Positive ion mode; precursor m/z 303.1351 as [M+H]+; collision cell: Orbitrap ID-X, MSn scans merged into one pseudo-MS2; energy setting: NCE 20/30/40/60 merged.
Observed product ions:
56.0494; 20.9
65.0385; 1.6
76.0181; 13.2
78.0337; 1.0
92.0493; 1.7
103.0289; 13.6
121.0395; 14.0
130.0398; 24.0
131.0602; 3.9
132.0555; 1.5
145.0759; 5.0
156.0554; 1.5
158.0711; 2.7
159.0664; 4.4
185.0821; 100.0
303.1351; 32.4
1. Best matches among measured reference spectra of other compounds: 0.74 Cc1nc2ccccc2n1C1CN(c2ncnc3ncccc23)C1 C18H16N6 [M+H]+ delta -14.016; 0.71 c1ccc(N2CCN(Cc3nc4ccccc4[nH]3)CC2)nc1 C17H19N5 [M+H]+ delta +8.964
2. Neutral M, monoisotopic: 302.1280
3. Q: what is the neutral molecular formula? C17H14N6
4. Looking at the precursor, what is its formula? C17H15N6+
5. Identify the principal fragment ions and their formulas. 185.0821 C10H9N4+; 130.0398 C7H4N3+; 56.0494 C3H6N+
6. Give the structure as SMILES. c1cc2c(N3CC(n4cnc5ccccc54)C3)ncnc2cn1
